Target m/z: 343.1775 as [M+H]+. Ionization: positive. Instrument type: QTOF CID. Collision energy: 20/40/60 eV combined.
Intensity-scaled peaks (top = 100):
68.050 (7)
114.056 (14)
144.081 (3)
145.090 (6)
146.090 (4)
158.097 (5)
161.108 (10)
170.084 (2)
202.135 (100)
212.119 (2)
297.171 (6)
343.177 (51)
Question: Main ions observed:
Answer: 297.171 C17H21N4O+; 202.135 C12H16N3+; 114.056 C5H8NO2+; 68.050 C4H6N+
Question: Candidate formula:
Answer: C18H22N4O3
Question: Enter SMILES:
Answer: Cc1cc(C)cc(-n2nc(NC(=O)C3CCC(C(=O)O)N3)cc2C)c1
